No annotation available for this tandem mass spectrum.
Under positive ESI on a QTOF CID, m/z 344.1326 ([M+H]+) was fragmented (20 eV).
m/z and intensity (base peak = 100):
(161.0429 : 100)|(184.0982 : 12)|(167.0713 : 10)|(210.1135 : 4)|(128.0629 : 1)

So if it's [M+H]+, the molecule itself is 344.1326 - 1.0073 = 343.1253 Da.
formula_candidates=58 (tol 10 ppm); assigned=C19H21NO3S; error=+3.2 ppm; rdbe=10
Formulas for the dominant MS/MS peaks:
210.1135 C11H16NO3+, loss of C8H6S
184.0982 C9H14NO3+, loss of C10H8S
167.0713 C9H11O3+, loss of C10H11NS
161.0429 C10H9S+, loss of C9H13NO3
Which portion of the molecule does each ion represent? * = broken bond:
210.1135 *C(C)NC(=O)C12CCC(C(=O)O)(CC1)C2
184.0982 *NC(=O)C12CCC(C(=O)O)(CC1)C2
167.0713 *C(=O)C12CCC(C(=O)O)(CC1)C2
161.0429 *C(C)c1cc2ccccc2s1
The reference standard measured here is 4-{[1-(1-benzothiophen-2-yl)ethyl]carbamoyl}bicyclo[2.2.1]heptane-1-carboxylic acid, C19H21NO3S, CC(NC(=O)C12CCC(C(=O)O)(CC1)C2)c1cc2ccccc2s1.
